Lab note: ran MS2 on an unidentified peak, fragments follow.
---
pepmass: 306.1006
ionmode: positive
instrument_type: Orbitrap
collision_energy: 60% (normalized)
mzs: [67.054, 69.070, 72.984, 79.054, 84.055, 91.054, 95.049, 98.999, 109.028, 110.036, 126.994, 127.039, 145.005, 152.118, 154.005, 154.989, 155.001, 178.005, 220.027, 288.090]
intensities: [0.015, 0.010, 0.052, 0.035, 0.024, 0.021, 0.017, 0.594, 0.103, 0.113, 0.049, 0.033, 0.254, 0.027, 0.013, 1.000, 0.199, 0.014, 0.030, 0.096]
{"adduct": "[M+H]+", "formula": "C15H16ClN3O2", "smiles": "O=C(Nc1cc(C2CCCC2)[nH]n1)c1cc(O)ccc1Cl", "name": "2-chloro-N-(5-cyclopentyl-1H-pyrazol-3-yl)-5-hydroxybenzamide"}
